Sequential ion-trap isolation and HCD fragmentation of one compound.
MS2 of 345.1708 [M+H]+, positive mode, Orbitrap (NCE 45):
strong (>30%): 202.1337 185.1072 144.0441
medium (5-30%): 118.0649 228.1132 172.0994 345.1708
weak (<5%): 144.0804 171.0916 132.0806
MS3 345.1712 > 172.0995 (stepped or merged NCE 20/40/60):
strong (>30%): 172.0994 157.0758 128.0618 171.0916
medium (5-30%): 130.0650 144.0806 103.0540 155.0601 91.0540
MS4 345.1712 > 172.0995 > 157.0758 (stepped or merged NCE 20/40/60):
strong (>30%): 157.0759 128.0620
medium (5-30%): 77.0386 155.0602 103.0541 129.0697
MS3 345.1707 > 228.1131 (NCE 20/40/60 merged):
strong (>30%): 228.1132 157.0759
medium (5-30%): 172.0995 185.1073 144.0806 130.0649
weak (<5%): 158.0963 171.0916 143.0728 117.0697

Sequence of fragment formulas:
C21H21N4O+ -(C10H9N2O)-> C11H12N2+ -(CH3)-> C10H9N2+
C21H21N4O+ -(C8H7N)-> C13H14N3O+
FORMULA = C21H20N4O
SMILES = Cn1nccc1-c1ccc(CCNC(=O)c2cc3ccccc3[nH]2)cc1
